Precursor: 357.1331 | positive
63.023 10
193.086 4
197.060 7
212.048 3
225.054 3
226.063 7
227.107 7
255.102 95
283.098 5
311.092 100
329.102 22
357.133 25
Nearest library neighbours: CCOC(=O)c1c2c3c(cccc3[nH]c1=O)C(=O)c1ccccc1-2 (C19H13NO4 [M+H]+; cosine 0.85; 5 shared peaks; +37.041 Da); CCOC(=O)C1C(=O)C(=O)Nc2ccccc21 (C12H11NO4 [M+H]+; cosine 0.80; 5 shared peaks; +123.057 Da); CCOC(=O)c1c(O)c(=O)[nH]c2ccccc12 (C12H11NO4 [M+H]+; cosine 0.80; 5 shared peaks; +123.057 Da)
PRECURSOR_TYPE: [M+H]+
Elemental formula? C20H20O6
What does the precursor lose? C2H4 (ethylene) to 329.102, C2H6O (ethanol) to 311.092
Class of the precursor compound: 1-benzopyrans
Write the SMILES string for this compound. CCCc1cc2c(=O)c(-c3ccc(C(=O)OCC)o3)coc2cc1OC
Instrument: Orbitrap ID-X
CE: stepped or merged NCE 20/30/60
